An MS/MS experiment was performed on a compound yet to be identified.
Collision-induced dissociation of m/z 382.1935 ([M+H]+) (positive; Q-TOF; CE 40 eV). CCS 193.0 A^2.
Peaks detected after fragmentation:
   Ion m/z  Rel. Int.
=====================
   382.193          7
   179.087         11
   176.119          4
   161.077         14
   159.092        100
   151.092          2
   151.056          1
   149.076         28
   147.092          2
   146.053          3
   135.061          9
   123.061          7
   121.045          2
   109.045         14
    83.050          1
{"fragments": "179.087 C11H12FO+, 161.077 C11H10F+, 159.092 C10H11N2+, 149.076 C10H10F+, 109.045 C7H6F+", "diagnostic_ions": "109.045 = fluorobenzyl", "formula": "C22H24FN3O2", "groups": "amide, benzene ring, imidazole, aryl fluoride", "smiles": "Cc1ccc2c(c1)nc(CNC(=O)C1(c3cccc(F)c3)CCOCC1)n2C"}
